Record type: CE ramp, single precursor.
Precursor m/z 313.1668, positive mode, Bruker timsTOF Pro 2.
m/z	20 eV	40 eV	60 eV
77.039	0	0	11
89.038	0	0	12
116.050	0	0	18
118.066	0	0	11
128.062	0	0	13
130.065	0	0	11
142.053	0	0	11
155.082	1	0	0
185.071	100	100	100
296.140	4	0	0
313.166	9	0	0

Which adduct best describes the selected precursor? [M+H]+
Major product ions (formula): 185.071 C11H9N2O+, 142.053 C9H6N2+, 77.039 C6H5+
Empirical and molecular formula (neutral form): C17H20N4O2
Give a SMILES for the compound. c1ccc(-c2c(C(=O)N3CCCC(C(N)=O)C3)cnn2C)cc1
Chemical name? 1-(1-methyl-5-phenyl-1H-pyrazole-4-carbonyl)piperidine-3-carboxamide
